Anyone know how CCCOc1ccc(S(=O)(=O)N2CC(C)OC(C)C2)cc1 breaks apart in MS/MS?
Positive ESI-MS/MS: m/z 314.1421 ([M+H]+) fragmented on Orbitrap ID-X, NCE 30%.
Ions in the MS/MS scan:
**S, above 30% of base peak** 98.0960 156.9949 199.0419
**M, 5-30%** 109.0280 114.0909 115.0987 151.0749 153.0905
**W, below 5%** 58.0648 70.0648 71.0725 111.0438 141.0001 183.0471 314.1420
